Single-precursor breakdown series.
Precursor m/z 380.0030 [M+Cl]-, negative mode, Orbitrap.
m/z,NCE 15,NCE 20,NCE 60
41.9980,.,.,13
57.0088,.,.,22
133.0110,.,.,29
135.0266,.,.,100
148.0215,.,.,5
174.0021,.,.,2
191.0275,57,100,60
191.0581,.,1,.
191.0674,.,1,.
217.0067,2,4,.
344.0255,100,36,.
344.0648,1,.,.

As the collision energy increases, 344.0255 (C16H11ClN3O2S-) gives way to 135.0266 (C8H7S-) as the dominant ion.
FRAGMENTS	344.0255 C16H11ClN3O2S-, 135.0266 C8H7S-, 133.0110 C8H5S-, 57.0088 CHN2O-, 41.9980 CNO-
FORMULA	C16H12ClN3O2S
SMILES	c1cccc2scc(C(=O)NNC(=O)Nc3cccc(Cl)c3)c12
NAME	2-(1-benzothien-3-ylcarbonyl)-N-(3-chlorophenyl)hydrazinecarboxamide
